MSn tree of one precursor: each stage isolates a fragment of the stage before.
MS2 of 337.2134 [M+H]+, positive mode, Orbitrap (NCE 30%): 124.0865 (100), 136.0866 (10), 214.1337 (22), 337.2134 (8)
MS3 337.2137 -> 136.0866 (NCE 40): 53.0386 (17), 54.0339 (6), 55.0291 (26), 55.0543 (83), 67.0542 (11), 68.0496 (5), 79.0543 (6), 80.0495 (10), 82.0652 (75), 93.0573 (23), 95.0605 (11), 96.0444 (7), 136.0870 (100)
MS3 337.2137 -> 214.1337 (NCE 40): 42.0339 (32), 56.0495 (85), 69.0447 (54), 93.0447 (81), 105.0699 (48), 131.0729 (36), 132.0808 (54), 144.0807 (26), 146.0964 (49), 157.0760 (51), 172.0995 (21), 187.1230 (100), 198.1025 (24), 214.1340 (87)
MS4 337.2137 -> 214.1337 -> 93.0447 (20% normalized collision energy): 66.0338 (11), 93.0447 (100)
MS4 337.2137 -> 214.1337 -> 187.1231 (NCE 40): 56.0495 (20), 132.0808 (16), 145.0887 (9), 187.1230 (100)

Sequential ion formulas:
C19H25N6+ -(C12H15N3)-> C7H10N3+
C19H25N6+ -(C6H9N3)-> C13H16N3+ -(C8H11N)-> C5H5N2+
C19H25N6+ -(C6H9N3)-> C13H16N3+ -(CHN)-> C12H15N2+
Suggest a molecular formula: C19H24N6. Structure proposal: n1nc(CNc2cnn(-c3cc(C)ccc3C)c2C)n2c1CCCC2.
